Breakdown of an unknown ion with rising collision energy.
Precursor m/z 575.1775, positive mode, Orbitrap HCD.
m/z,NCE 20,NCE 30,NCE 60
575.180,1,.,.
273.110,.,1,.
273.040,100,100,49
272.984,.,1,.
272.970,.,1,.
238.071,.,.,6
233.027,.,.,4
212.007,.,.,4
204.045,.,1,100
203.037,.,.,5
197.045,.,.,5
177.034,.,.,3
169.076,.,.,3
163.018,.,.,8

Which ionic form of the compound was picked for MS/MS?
[M+H]+
Q: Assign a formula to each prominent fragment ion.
273.040 C12H9ClF3N2+
MolecularFormula:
C27H26ClF3N6O3
Suggested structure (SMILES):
c1(OC(c2ccc(Cl)cc2-n2ccc(C)n2)C(F)(F)F)cc(-c2ccc(CC(N)C(=O)OCC)cc2)nc(N)n1
Record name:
Telotristat ethyl
